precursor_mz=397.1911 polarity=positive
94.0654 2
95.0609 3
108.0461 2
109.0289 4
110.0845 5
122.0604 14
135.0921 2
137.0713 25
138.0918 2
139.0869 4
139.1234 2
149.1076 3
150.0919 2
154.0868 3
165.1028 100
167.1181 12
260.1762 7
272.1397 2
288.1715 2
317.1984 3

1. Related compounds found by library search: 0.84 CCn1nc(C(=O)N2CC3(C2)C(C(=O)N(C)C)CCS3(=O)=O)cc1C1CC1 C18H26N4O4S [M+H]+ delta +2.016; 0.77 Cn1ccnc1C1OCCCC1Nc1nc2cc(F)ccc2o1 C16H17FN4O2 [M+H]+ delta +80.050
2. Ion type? [M+H]+
3. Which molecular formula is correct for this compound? C18H28N4O4S
4. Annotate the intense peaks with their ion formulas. 260.1762 C15H22N3O+; 167.1181 C9H15N2O+; 165.1028 C9H13N2O+; 137.0713 C7H9N2O+; 122.0604 C7H8NO+
5. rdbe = 7
6. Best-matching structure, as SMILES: CCn1nc(C(C)C)cc1C(=O)N1CC2(C1)C(C(=O)N(C)C)CCS2(=O)=O
7. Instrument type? Bruker timsTOF Pro 2
8. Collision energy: 40 eV
9. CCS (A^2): 198.0
